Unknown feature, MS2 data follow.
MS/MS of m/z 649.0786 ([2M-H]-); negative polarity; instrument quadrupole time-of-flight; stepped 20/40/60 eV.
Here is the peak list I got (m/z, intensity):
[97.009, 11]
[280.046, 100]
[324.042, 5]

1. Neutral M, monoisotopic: 325.0442
2. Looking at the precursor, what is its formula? C28H29N2O8S4-
3. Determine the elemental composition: C14H15NO4S2
4. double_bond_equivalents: 8
5. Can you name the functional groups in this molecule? carboxylic acid; aniline nitrogen; sulfonamide; benzene ring; thiophene
6. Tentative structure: c1(NS(=O)(=O)c2cc(C)c(C(=O)O)s2)ccc(C)cc1C
7. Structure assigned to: 5-[(2,4-dimethylphenyl)sulfamoyl]-3-methylthiophene-2-carboxylic acid
